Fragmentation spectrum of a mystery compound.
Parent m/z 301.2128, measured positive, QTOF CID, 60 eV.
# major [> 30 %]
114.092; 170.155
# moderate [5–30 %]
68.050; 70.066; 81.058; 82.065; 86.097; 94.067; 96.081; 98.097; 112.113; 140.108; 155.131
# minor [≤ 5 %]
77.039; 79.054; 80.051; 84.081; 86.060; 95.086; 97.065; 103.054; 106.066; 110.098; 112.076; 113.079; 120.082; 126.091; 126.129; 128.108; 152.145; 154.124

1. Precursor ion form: [M+H]+
2. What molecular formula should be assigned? C15H28N2O4
3. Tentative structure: CC1CN(C(C(=O)N(C)CCC(=O)O)C(C)C)CC(C)O1
